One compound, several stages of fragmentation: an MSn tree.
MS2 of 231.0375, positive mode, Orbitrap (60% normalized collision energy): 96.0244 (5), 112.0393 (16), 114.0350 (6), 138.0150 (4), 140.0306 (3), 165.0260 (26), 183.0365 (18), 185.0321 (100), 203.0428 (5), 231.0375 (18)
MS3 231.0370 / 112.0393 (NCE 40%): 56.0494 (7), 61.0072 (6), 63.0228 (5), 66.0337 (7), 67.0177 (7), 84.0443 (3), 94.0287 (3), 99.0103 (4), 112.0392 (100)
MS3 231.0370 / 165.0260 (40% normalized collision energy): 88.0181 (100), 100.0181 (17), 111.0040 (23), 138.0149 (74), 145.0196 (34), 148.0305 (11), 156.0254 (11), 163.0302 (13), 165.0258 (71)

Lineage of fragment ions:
C9H6F3N2O2+, minus CH3FO2 gives C8H3F2N2+
1. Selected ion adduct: [M+H]+
2. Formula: C9H5F3N2O2
3. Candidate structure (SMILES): O=C(O)c1cccn2cc(C(F)(F)F)nc12
